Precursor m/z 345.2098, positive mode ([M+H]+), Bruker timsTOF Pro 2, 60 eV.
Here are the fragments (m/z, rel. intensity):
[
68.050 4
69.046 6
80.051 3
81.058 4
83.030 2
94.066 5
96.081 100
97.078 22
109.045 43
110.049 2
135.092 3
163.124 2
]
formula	C19H25FN4O
smiles	CCn1ccnc1C1CCCCN1CC(=O)NCc1ccc(F)cc1
